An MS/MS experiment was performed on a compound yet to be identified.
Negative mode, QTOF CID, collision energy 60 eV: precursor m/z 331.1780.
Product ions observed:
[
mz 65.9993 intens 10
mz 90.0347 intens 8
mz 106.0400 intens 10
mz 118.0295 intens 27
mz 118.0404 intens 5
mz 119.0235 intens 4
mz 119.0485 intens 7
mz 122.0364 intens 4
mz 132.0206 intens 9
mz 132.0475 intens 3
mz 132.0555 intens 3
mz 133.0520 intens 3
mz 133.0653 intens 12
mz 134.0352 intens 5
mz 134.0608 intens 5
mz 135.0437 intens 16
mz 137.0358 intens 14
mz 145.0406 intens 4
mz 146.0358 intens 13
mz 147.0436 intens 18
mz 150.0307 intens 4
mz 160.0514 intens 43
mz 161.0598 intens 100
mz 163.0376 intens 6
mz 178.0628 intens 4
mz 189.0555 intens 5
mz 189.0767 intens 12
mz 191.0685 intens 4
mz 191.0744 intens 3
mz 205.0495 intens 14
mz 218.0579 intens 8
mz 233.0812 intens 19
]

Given [M-H]-, one obtains M = 331.1780 + 1.0073 = 332.1853 Da.
26 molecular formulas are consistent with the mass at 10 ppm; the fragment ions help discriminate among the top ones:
C10H24N10OS -0.8 ppm, 73%
C17H24N4O3 +1.3 ppm, 99%
C15H21FN8 -6.2 ppm, 80%
C17H24F4N2 -6.9 ppm, 73%
C13H20N10O +9.4 ppm, 88%
Most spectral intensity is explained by C17H24N4O3; it sits at +1.3 ppm with RDBE 8.
Assign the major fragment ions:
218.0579 C10H8N3O3-, loss of C7H15N
189.0767 C9H9N4O-, loss of C8H14O2
178.0628 C8H8N3O2-, loss of C9H15NO
160.0514 C8H6N3O-, loss of C9H17NO2
146.0358 C7H4N3O-, loss of C10H19NO2
145.0406 C8H5N2O-, loss of C9H18N2O2
118.0404 C6H4N3-, loss of C11H19NO3
Substructure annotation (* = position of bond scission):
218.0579 *c1cc(=O)n2nc(C)c(C(=O)OCC)c2[nH]1
189.0767 *c1c(C)nn2c(=O)cc(CN(*)C)[nH]c12
178.0628 *C(=O)c1c(C)nn2c(=O)cc(*)[nH]c12
160.0514 *Cc1cc(=O)n2nc(C)c(*)c2[nH]1
Structure: CCOC(=O)c1c(C)nn2c(=O)cc(CN(C)C(C)C3CC3)[nH]c12 (C17H24N4O3).
Note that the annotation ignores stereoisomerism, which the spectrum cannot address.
